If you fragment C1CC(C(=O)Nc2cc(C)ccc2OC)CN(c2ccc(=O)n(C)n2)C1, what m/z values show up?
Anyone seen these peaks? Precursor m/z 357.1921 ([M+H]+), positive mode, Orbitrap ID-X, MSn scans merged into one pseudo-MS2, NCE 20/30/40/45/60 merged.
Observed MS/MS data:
strong (>30%): 192.1130 [C10H14N3O+] 220.1081 [C11H14N3O2+] 357.1911 [C19H25N4O3+]
medium (5-30%): 138.0660 [C6H8N3O+] 163.0864 [C9H11N2O+] 164.0817 [C8H10N3O+] 222.1059
weak (<5%): 55.0542 [C4H7+] 66.0337 [C4H4N+] 68.0493 [C4H6N+] 75.0228 [C6H3+] 80.0129 [C4H2NO+] 108.0554 [C5H6N3+] 111.0550 [C5H7N2O+] 135.0551 [C7H7N2O+] 136.0504 [C6H6N3O+] 152.0816 [C7H10N3O+]
